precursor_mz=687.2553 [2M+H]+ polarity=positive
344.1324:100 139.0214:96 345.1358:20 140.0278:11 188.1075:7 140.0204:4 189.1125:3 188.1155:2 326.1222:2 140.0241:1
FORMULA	C19H21NO3S
FRAGMENTS	344.1324 C19H22NO3S+, 188.1075 C12H14NO+, 139.0214 C7H7OS+
NAME	3-[1-(2,5-dimethylthiophene-3-carbonyl)-1,2,3,4-tetrahydroquinolin-3-yl]propanoic acid
SMILES	Cc1cc(C(=O)N2CC(CCC(=O)O)Cc3ccccc32)c(C)s1
INSTRUMENT	Bruker timsTOF Pro 2
COLLISION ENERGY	40 eV
CCS	236.3
